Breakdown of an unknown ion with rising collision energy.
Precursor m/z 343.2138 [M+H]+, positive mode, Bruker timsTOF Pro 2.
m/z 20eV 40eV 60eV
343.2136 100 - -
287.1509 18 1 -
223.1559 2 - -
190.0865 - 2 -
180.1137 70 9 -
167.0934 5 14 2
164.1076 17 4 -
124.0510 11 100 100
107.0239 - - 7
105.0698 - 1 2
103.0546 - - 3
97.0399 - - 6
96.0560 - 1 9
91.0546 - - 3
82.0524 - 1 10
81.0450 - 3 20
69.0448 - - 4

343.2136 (C19H27N4O2+) dominates at low energy and 124.0510 (C5H6N3O+) at high energy.
1. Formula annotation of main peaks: 287.1509 C15H19N4O2+; 180.1137 C9H14N3O+; 167.0934 C7H11N4O+; 164.1076 C10H14NO+; 124.0510 C5H6N3O+; 81.0450 C4H5N2+
2. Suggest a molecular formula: C19H26N4O2
3. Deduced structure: CCC(C)n1ncc(NC(=O)N2CCOCC2c2ccccc2)c1C
